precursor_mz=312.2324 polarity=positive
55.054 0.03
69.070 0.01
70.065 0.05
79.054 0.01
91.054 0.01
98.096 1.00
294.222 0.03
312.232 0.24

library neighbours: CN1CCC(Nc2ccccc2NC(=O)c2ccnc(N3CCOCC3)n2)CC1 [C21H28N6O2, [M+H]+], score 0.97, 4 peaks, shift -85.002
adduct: [M+H]+
formula: C21H29NO
precursor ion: C21H30NO+
fragments: 294.222 C21H28N+; 98.096 C6H12N+; 70.065 C4H8N+
class: Organic nitrogen compounds > Organonitrogen compounds > Amines
name: biperiden
smiles: OC(CCN1CCCCC1)(c1ccccc1)C1CC2C=CC1C2
instrument: Orbitrap ID-X
collision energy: merged NCE 20/30/60
